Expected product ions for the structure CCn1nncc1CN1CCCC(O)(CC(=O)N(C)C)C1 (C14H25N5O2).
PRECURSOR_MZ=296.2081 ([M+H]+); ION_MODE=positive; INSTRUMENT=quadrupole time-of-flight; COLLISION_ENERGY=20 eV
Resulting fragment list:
| m/z | rel. int. | ion |
|---|---|---|
| 160.0767 | 11 |  |
| 163.1238 | 10 | C10H15N2+ |
| 169.1345 | 9 | C9H17N2O+ |
| 177.1392 | 6 |  |
| 181.1345 | 48 | C10H17N2O+ |
| 199.1447 | 100 | C10H19N2O2+ |
| 205.1352 | 16 |  |
| 223.1449 | 10 |  |
| 250.1918 | 35 |  |
| 268.2024 | 51 |  |
| 278.1981 | 13 | C14H24N5O+ |
| 296.2089 | 47 | C14H26N5O2+ |
